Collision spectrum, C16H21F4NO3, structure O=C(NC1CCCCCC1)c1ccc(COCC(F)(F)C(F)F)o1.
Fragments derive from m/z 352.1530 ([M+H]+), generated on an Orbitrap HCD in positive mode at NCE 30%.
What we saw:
**strong, over 30%** 256.0590 [C9H10F4NO3+] 124.0389 [C6H6NO2+]
**medium, 5 to 30%** 352.1535 [C16H22F4NO3+] 97.1008 [C7H13+] 55.0539 [C4H7+]
**weak, up to 5%** 239.0323 [C9H7F4O3+]
